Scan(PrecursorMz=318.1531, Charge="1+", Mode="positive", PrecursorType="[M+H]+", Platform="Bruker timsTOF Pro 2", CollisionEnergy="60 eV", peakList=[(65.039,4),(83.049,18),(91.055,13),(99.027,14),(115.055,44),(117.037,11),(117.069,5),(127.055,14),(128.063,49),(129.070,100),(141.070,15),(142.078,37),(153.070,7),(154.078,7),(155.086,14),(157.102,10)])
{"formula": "C18H23NO2S", "smiles": "O=C(NCC1C2CCc3ccccc3C21)C1(O)CCSCC1"}
